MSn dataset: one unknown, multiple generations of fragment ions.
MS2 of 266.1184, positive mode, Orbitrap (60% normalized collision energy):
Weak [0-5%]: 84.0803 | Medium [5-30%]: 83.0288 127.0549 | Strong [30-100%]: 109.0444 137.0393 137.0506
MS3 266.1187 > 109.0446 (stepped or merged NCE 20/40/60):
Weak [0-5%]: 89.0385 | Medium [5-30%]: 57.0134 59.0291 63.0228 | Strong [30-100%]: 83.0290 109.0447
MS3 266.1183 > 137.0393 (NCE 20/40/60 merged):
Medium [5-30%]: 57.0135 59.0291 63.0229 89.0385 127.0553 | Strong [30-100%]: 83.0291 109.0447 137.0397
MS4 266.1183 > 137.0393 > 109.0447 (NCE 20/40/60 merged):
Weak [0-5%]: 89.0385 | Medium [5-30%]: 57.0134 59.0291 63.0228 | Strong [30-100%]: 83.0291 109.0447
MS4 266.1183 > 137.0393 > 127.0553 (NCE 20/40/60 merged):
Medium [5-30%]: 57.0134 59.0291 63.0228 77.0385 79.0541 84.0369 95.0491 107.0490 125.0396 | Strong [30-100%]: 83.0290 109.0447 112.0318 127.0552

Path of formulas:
C14H17FNO3+ -(C7H11NO3)-> C7H6F+
C14H17FNO3+ -(C6H11NO2)-> C8H6FO+ -(CO)-> C7H6F+
Adduct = [M+H]+
Formula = C14H16FNO3
Smiles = Cc1cc(C(=O)N2CCCC(C(=O)O)C2)ccc1F
